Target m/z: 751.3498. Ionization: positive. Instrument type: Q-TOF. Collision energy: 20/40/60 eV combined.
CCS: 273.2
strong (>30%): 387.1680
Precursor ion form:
[2M+Na]+
Neutral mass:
364.1787
Anyone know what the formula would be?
C22H24N2O3
Label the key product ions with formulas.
387.1680 C22H24N2NaO3+
Anyone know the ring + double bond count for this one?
12
